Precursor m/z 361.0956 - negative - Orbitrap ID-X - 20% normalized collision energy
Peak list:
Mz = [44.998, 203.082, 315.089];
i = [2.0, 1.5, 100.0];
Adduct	[M+HCOO]-
Candidate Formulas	C17H17ClN2O2 (-1.4 ppm), C10H17ClN8S (-3.6 ppm), C9H14FN8O2P (+4.0 ppm), C12H20ClF3N2S (-4.4 ppm); 29 CHNOPSFCl formulas within 5 ppm
Formula	C17H17ClN2O2
Smiles	CC(NC(=O)CNC(=O)c1cccc(Cl)c1)c1ccccc1
